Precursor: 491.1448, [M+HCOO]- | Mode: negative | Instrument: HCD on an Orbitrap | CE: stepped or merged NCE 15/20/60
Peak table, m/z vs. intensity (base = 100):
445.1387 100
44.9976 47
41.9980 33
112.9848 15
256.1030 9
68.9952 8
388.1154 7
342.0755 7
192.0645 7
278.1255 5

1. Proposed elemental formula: C20H23ClN6O4
2. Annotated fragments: 445.1387 C20H22ClN6O4-; 278.1255 C12H16N5O3-; 41.9980 CNO-
3. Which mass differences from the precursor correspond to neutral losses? CH2O2 (formic acid from the adduct) to 445.1387
4. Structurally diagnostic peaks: 41.9980 = cyanate
5. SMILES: Cn1c(=O)n(Cc2ccc(Cl)cc2)c(=O)c2c1nc(CN1CCOCC1)n2CC(N)=O
